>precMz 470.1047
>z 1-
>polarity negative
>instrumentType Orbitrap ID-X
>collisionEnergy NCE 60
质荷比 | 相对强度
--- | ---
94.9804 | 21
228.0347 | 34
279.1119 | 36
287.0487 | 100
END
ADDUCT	[M+Cl]-
CANDIDATE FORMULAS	C24H22ClN3O3 (+0.8 ppm), C21H23ClFN3O4 (-1.9 ppm), C16H20F3N5O6 (-2.9 ppm), C14H20ClF6N7 (-4.6 ppm), C15H27ClN7O2PS (-4.6 ppm); 99 CHNOPSFCl formulas within 5 ppm
FORMULA	C24H22ClN3O3
